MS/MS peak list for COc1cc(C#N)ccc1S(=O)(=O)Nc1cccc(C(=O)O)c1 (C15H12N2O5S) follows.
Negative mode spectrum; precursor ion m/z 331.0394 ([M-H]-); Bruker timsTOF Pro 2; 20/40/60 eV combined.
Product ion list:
m/z, intensity, label
89.028, 62, C6H3N-
92.051, 92, C6H6N-
133.018, 208, 
207.057, 193, 
208.065, 436, 
272.026, 81, C13H8N2O3S-
331.041, 999, C15H11N2O5S-
CCS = 171.2
